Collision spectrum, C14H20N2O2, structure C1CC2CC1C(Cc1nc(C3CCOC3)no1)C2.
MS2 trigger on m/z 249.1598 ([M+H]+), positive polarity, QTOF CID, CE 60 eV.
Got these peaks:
65.039	22
67.055	100
68.049	13
69.034	5
77.039	9
79.055	21
80.063	10
81.070	18
83.061	27
91.055	18
93.070	14
95.086	100
96.045	29
109.102	6
113.070	4
Ion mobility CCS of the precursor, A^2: 158.6
